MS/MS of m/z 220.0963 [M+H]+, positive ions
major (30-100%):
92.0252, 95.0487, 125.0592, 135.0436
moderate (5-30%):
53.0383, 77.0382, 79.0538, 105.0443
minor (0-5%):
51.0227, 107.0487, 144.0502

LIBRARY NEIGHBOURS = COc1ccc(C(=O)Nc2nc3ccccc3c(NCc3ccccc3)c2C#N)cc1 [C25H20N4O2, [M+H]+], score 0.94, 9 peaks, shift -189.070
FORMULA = C12H13NO3
FRAGMENTS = 135.0436 C8H7O2+, 107.0487 C7H7O+, 95.0487 C6H7O+, 92.0252 C6H4O+, 79.0538 C6H7+, 77.0382 C6H5+, 53.0383 C4H5+, 51.0227 C4H3+
CLASS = Benzoic acids and derivatives
GROUPS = amide; imide; methoxy; benzene ring
SMILES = C1(=O)CCCN1C(=O)c1ccc(OC)cc1
NAME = aniracetam
INSTRUMENT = Orbitrap ID-X
COLLISION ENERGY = NCE 60
